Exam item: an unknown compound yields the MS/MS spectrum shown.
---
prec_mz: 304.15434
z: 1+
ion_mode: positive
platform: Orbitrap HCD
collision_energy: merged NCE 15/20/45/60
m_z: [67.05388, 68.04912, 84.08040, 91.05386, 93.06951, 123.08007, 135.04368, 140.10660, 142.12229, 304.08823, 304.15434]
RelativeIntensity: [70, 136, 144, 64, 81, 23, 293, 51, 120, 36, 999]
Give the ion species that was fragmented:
[M+H]+
Which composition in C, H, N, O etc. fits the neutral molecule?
C17H21NO4
Q: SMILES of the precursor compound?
COC1CC2CCC(C1)N2C(=O)Cc1ccc2c(c1)OCO2
